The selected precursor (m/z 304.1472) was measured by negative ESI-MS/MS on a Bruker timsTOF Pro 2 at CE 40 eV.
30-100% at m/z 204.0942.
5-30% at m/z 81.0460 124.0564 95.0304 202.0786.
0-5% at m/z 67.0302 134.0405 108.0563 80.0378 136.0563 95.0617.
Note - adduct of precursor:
[M-H]-
Possible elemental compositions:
C16H20FN3O2 (+1.7 ppm), C14H25FNO3P (-3.7 ppm), C10H22F3N3O4 (-5.8 ppm); 20 CHNOPSFCl formulas within 10 ppm
Molecular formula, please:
C16H20FN3O2
Write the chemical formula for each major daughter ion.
204.0942 C11H11FN3-, 202.0786 C11H9FN3-, 124.0564 C7H7FN-, 95.0304 C6H4F-, 81.0460 C4H5N2-
Identify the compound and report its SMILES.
CCn1ccnc1CN(CCC(=O)O)Cc1ccc(F)cc1
